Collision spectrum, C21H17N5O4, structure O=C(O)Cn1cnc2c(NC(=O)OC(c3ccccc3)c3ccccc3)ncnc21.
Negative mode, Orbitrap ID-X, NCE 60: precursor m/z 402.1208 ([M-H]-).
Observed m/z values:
tall | 134.047 146.047 174.041
medium | 41.998 131.036 147.031 148.062 160.026 173.034
short | 92.025 107.036 119.036
